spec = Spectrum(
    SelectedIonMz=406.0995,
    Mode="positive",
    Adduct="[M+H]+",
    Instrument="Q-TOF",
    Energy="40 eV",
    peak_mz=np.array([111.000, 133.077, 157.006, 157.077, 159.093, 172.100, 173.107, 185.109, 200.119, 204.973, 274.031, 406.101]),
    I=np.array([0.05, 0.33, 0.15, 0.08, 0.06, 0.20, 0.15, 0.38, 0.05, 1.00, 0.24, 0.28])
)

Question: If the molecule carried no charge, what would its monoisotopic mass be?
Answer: 405.0914
Question: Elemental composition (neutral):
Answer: C19H20ClN3O3S
Question: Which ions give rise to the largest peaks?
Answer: 274.031 C11H13ClNO3S+; 204.973 C7H6ClO3S+; 173.107 C11H13N2+; 172.100 C11H12N2+
Question: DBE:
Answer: 11
Question: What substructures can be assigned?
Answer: methoxy, sulfonamide, benzene ring, pyrrolidine, imidazole, aryl chloride
Question: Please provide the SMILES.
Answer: COc1cc(Cl)ccc1S(=O)(=O)N1CCCC1c1nc2ccccc2n1C
